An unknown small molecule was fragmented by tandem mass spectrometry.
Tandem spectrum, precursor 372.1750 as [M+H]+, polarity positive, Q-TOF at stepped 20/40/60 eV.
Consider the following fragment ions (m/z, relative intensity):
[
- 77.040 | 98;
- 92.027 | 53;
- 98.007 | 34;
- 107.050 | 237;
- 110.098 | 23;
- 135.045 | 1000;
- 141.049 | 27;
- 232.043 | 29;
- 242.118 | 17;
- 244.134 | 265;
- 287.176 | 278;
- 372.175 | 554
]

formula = C20H25N3O2S
groups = amide, methoxy, tertiary amine, benzene ring, piperidine, thiazole
smiles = COc1cccc(C(=O)N2CCC3(CC2)CC3N(C)Cc2nccs2)c1
